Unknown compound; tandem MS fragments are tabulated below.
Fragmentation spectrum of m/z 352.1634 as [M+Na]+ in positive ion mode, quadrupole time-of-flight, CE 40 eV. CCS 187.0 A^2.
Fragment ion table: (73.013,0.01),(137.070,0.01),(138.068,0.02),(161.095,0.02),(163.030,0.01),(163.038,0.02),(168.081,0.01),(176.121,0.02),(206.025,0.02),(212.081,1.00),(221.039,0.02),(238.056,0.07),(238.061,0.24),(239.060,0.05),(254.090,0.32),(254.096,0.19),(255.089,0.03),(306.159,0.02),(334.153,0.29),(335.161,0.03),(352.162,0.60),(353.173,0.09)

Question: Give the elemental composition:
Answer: C18H23N3O3
Question: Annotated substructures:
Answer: amide; alcohol; benzene ring; imidazole
Question: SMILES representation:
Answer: Cc1c[nH]c(=O)n1-c1cccc(NC(=O)CC2(O)CCCCC2)c1
Question: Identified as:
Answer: 2-(1-hydroxycyclohexyl)-N-[3-(5-methyl-2-oxo-2,3-dihydro-1H-imidazol-1-yl)phenyl]acetamide
